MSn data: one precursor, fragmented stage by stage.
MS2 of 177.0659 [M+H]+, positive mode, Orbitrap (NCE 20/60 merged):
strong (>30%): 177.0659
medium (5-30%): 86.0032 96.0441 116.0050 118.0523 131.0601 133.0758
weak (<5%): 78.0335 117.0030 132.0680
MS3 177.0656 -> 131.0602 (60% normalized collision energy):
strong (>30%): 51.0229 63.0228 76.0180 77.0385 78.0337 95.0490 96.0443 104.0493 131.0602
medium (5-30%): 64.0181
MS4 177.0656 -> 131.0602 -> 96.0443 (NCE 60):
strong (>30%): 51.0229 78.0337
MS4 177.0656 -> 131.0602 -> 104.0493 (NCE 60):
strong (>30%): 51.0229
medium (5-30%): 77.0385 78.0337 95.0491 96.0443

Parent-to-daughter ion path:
C9H9N2O2+ -(CH2O2)-> C8H7N2+ -(CHN)-> C7H6N+
FORMULA: C9H8N2O2
SMILES: Cc1cnc2cc(C(=O)O)ccn12
NAME: 3-METHYLIMIDAZO[1,2-A]PYRIDINE-7-CARBOXYLIC ACID
